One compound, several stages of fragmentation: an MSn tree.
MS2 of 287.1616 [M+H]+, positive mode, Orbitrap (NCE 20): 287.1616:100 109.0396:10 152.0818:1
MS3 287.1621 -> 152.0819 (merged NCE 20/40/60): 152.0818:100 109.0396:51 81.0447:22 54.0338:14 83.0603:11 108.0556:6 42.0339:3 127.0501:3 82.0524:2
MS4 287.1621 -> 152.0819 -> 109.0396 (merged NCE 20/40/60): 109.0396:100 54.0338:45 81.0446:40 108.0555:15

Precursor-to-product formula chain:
C14H19N6O+ -(C7H9N3)-> C7H10N3O+ -(C2H5N)-> C5H5N2O+
FORMULA: C14H18N6O
SMILES: Cc1nccc(N2CCN(C(=O)c3cncn3C)CC2)n1
